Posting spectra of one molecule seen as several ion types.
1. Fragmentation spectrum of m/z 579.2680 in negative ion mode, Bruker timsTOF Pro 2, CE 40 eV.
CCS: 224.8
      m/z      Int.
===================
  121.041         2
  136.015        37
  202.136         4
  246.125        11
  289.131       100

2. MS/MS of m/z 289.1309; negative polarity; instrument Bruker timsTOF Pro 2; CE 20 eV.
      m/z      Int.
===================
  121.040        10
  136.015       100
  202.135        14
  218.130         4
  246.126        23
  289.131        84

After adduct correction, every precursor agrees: 290.1376 from 579.2680 as [2M-H]-, 290.1382 from 289.1309 as [M-H]-.
formula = C14H18N4O3
fragments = from the [M-H]- precursor, 246.126 C13H16N3O2-, 218.130 C12H16N3O-, 136.015 C5H2N3O2-, 121.040 C6H5N2O-
smiles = C(=O)(CCn1cc(C#N)c(=O)[nH]c1=O)NC1CCCCC1
